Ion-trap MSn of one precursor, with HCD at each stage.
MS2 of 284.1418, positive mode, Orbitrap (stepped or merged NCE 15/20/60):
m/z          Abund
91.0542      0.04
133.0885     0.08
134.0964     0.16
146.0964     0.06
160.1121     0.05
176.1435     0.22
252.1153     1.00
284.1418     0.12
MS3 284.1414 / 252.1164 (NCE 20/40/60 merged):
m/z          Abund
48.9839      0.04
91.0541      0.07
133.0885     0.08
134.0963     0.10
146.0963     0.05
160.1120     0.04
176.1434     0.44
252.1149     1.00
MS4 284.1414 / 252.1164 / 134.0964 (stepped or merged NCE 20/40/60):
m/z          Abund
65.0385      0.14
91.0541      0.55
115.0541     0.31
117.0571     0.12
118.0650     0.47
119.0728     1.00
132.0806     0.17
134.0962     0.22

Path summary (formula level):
C15H23ClNO2+, minus CH4O gives C14H19ClNO+, minus C5H7ClO gives C9H12N+
Adduct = [M+H]+
Formula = C15H22ClNO2
Smiles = CCc1cccc(C)c1N(C(=O)CCl)C(C)COC
Name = S-Metolachlor
